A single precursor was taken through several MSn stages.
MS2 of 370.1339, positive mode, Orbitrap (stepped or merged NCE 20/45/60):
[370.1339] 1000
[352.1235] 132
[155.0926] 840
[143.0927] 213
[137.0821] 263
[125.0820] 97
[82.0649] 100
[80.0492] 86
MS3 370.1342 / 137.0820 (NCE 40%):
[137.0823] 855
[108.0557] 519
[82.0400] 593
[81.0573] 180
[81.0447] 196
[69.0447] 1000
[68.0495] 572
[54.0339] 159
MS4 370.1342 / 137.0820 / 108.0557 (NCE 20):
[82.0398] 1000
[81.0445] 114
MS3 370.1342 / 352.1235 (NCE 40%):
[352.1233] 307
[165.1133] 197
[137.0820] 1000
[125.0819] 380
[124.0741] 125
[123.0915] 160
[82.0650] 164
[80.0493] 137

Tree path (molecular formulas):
C15H21FN5O3S+, minus C9H12FNO3S gives C6H9N4+, minus CH3N gives C5H6N3+
C15H21FN5O3S+, minus H2O gives C15H19FN5O2S+
What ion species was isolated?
[M+H]+
Anyone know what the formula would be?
C15H20FN5O3S
Suggested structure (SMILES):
CC(O)c1nnc(N2CCN(S(=O)(=O)c3ccc(F)cc3)CC2)n1C
